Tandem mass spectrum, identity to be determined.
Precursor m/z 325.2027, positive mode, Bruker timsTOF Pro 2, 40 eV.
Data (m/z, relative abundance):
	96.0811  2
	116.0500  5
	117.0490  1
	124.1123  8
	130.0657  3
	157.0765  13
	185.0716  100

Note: [M+H]+ assumed; M = 325.2027 - 1.0073 = 324.1954 Da.
24 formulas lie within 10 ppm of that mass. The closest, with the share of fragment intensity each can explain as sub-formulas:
C11H26ClFN8 +0.4 ppm, 83%
C19H24N4O +1.3 ppm, 99%
C9H22F2N10O +2.5 ppm, 93%
Selected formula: C19H24N4O (error +1.3 ppm, RDBE 10).
Consistent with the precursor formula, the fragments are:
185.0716 C11H9N2O+, loss of C8H16N2
157.0765 C10H9N2+, loss of C9H16N2O
124.1123 C8H14N+, loss of C11H11N3O
116.0500 C8H6N+, loss of C11H19N3O
Result: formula C19H24N4O, SMILES Cc1ccnn1-c1ccc(C(=O)NC2CCN(C3CC3)CC2)cc1
